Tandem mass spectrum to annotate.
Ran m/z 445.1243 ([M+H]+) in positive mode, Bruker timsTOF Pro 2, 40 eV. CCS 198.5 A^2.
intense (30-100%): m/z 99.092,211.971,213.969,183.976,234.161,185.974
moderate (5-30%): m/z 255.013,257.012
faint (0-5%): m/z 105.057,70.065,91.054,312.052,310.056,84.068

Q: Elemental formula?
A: C21H25BrN4O2
Q: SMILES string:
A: Cc1ccc(Br)c(CC(=O)N2CCN(CC(=O)NCc3ccccc3)CC2)n1
Q: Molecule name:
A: N-benzyl-2-{4-[2-(3-bromo-6-methylpyridin-2-yl)acetyl]piperazin-1-yl}acetamide
